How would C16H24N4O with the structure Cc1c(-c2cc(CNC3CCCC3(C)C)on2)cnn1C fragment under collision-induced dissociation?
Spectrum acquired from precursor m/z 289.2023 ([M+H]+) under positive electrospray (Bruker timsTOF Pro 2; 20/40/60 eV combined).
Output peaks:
95.061[4%] "C5H7N2+"
97.102[11%] "C7H13+"
109.077[2%] "C6H9N2+"
121.077[2%] "C7H9N2+"
122.072[4%] "C6H8N3+"
126.128[14%] "C8H16N+"
136.087[12%] "C7H10N3+"
148.088[6%] "C8H10N3+"
162.067[3%] "C8H8N3O+"
176.082[9%] "C9H10N3O+"
193.110[100%] "C9H13N4O+"
289.203[9%] "C16H25N4O+"
Collision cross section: 181.4
